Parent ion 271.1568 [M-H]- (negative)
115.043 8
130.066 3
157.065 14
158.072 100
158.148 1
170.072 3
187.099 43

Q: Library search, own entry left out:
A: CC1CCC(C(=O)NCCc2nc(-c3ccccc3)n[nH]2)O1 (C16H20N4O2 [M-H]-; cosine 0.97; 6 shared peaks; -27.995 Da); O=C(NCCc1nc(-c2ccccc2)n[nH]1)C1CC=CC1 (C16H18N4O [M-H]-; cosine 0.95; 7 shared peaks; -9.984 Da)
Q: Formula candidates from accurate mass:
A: C7H22ClFN8 (+0.3 ppm), C15H20N4O (+1.3 ppm), C12H21FN4O2 (-2.9 ppm), C8H17FN10 (+7.0 ppm); 10 CHNOPSFCl formulas within 10 ppm
Q: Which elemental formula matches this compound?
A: C15H20N4O
Q: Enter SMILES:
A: O=C(CC(C)C)NCCc1nc(-c2ccccc2)n[nH]1
Q: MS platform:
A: Bruker timsTOF Pro 2
Q: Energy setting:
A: 40 eV
Q: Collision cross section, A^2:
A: 171.8
